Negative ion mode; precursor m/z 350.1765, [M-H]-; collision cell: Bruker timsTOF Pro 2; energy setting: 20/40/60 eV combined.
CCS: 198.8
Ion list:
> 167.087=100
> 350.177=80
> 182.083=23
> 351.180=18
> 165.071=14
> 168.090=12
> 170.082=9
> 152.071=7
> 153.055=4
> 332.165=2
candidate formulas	C22H25NO3 (+0.9 ppm), C20H27F2NS (+1.6 ppm), C20H24F3NO (+7.9 ppm), C10H22F5N7O (+9.0 ppm); 38 CHNOPSFCl formulas within 10 ppm
formula	C22H25NO3
fragments	182.083 C9H12NO3-; 170.082 C8H12NO3-; 167.087 C13H11-; 165.071 C13H9-; 152.071 C8H10NO2-
smiles	O=C(O)C1CCC(C(=O)NCC(c2ccccc2)c2ccccc2)CC1
